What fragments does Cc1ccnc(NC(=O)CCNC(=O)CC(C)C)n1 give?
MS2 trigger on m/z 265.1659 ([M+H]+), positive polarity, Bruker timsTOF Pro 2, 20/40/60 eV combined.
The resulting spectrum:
85.065	10% = C5H9O+
93.045	15% = C5H5N2+
110.072	100% = C5H8N3+
111.056	2% = C5H7N2O+
114.092	11% = C6H12NO+
122.072	19% = C6H8N3+
146.072	4% = C8H8N3+
156.103	39% = C8H14NO2+
164.083	83% = C8H10N3O+
265.167	3% = C13H21N4O2+
